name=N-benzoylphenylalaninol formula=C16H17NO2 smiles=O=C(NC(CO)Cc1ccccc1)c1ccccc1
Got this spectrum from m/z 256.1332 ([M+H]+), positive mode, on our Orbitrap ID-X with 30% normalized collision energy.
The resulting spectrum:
91.0540,25 = C7H7+|105.0333,100 = C7H5O+|117.0697,34 = C9H9+|122.0599,3 = C7H8NO+|134.0964,6 = C9H12N+|238.1231,4 = C16H16NO+
